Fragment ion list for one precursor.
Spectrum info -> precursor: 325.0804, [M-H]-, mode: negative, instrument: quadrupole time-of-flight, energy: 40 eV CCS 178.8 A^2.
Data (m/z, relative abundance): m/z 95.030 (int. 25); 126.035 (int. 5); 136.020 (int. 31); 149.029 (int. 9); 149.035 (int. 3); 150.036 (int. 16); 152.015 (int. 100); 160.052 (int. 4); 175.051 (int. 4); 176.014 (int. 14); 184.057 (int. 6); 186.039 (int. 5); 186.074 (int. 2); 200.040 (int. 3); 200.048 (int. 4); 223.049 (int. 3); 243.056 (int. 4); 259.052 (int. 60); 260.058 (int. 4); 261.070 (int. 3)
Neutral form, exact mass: 326.0878
Q: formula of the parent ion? C15H12F3N2O3-
Top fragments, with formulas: 259.052 C13H8FN2O3-, 243.056 C13H8FN2O2-, 150.036 C8H5FNO-, 149.035 C7H5N2O2-, 149.029 C8H4FNO-, 95.030 C6H4F-
Annotate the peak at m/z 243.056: C13H8FN2O2-
Neutral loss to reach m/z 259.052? C2H4F2
Candidate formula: C15H13F3N2O3
Total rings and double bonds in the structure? 9
Functional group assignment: amide; benzene ring; pyridine; aryl fluoride
Give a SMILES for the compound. Cn1cc(C(=O)Nc2ccc(F)cc2OCC(F)F)ccc1=O
